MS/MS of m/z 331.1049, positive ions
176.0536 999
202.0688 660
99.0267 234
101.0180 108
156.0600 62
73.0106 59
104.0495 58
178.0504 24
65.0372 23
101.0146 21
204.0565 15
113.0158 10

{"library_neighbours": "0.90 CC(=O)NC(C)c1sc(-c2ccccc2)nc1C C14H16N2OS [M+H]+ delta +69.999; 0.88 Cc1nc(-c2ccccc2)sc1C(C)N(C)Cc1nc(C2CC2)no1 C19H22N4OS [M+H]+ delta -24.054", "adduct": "[M+H]+", "formula": "C16H18N4S2", "smiles": "Cc1nnc(CNC(C)c2sc(-c3ccccc3)nc2C)s1", "instrument": "Bruker timsTOF Pro 2", "collision_energy": "40 eV", "ccs": "172.7"}
